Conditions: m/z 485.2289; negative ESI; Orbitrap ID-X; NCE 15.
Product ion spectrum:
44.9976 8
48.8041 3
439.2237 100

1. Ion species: [M+HCOO]-
2. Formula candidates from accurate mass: C25H32N2O5 (-1.0 ppm), C20H32F4N2O4 (+2.0 ppm), C19H41N2O3PS2 (+2.4 ppm), C12H31F3N8O6 (-2.7 ppm), C18H38ClN4O4P (-2.8 ppm); 52 CHNOPSFCl formulas within 5 ppm
3. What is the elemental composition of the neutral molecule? C25H32N2O5
4. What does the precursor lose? CH2O2 (formic acid from the adduct) to 439.2237
5. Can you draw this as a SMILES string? COc1cccc(OCC(=O)Nc2ccc3c(c2)N(CCC(C)C)C(=O)C(C)(C)CO3)c1
